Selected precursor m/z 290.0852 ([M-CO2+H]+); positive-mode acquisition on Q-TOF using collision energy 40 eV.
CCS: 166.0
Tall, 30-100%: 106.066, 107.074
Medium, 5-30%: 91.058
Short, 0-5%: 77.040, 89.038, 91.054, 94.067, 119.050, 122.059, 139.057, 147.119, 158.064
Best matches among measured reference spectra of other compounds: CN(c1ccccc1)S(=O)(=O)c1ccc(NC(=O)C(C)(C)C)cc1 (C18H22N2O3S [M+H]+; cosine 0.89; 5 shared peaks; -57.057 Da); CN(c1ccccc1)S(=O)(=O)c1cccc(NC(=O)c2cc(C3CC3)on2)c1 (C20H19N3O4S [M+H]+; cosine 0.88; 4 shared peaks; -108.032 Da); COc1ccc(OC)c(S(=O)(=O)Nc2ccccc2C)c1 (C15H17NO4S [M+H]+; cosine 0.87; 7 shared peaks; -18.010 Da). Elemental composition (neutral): C16H15NO5S. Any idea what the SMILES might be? Cc1cc(NS(=O)(=O)c2ccc3c(c2)COC3)ccc1C(=O)O.
